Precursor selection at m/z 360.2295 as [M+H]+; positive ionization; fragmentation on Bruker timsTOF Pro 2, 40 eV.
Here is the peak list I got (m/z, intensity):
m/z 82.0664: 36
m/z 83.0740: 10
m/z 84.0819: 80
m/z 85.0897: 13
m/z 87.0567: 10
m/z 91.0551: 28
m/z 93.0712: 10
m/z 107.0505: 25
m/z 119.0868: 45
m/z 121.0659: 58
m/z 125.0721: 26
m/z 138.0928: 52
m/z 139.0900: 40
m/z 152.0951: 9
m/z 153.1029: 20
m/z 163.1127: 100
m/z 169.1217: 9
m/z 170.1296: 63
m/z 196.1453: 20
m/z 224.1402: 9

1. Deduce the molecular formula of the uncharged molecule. C20H29N3O3
2. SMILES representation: O(c1cccc(C(C)C)c1)C(C)C(=O)N1CCC(N2CCNC2=O)CC1
